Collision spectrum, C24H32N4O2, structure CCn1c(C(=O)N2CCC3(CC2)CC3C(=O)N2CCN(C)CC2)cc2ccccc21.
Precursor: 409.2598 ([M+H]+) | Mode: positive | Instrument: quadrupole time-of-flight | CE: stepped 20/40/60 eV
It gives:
abundant (over 30%): 172.077 409.261. less abundant (5 to 30%): 101.108 144.082 154.066 264.171.
Ion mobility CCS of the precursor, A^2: 194.2
